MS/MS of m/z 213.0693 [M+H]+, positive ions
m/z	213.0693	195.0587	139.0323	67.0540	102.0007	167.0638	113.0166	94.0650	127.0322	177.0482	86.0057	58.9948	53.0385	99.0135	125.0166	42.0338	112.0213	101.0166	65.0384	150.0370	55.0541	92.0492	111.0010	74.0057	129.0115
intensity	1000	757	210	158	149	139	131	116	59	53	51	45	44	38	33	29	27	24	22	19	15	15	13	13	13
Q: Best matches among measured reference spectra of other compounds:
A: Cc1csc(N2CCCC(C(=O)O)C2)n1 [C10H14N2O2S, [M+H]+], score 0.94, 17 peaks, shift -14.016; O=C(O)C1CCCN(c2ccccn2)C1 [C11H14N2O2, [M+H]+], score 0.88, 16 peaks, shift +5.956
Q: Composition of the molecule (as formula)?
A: C9H12N2O2S
Q: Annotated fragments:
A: 195.0587 C9H11N2OS+; 139.0323 C6H7N2S+; 67.0540 C5H7+
Q: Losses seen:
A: H2O (water) to 195.0587
Q: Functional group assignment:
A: carboxylic acid; piperidine; thiazole
Q: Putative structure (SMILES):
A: O=C(O)C1CCCN(c2nccs2)C1
Q: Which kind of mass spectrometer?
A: Orbitrap ID-X
Q: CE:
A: merged NCE 20/30/45/60
